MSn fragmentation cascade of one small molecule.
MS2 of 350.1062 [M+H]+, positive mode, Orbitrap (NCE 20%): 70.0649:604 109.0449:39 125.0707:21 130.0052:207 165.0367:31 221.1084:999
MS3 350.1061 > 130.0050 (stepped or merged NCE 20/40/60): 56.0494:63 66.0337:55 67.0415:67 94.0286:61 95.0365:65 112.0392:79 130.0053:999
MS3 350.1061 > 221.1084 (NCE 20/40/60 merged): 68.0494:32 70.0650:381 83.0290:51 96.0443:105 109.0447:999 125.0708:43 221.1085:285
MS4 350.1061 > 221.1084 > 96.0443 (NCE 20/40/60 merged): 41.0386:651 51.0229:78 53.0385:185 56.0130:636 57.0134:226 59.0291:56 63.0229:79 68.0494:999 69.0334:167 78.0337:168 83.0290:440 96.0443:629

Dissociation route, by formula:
C17H18ClFN3O2+ -(C5H4ClNO)-> C12H14FN2O+ -(C7H8FN)-> C5H6NO+
1. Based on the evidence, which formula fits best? C17H17ClFN3O2
2. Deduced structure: O=C(NCc1ccc(F)cc1)N1CCC(Oc2ccncc2Cl)C1
